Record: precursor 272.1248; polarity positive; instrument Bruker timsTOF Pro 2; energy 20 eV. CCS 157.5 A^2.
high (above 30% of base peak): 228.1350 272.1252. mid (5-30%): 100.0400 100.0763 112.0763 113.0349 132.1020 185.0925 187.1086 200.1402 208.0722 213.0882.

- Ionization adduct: [M+H]+
- What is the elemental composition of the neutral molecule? C11H17N3O5
- What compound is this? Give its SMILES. COC1CN(C(=O)Cn2nc(C)oc2=O)CC1OC
